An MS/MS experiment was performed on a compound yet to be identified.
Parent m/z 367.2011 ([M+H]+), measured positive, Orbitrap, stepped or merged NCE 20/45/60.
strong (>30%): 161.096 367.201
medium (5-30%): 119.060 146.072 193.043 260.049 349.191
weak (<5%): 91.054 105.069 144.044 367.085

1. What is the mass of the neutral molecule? 366.1943
2. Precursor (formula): C22H27N2O3+
3. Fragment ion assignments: 161.096 C11H13O+; 146.072 C10H10O+; 119.060 C7H7N2+
4. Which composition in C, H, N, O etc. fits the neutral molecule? C22H26N2O3
5. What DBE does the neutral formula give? 11
6. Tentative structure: COc1ccc(NC(=O)c2ccc(C(C)(C)C)cc2)cc1N1CCCC1=O
